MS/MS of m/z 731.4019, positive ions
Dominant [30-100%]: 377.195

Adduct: [2M+Na]+
Neutral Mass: 354.2056
Formula: C20H26N4O2
Fragments: 377.195 C20H26N4NaO2+
Instrument: Bruker timsTOF Pro 2
Collision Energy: 20 eV
Ccs: 273.0
